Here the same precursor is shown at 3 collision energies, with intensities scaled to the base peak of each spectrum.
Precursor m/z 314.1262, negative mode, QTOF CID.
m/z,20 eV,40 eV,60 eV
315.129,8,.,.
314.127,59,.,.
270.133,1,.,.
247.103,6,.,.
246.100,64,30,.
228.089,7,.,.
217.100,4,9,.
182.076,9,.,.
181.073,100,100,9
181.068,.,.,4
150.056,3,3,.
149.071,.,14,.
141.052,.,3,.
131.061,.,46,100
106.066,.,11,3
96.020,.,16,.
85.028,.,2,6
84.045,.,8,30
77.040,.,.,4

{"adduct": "[M-H]-", "formula": "C15H17N5O3", "smiles": "[nH]1nc(CNC(=O)c2ccccc2N(C)C(=O)C2CC2)[nH]c1=O"}
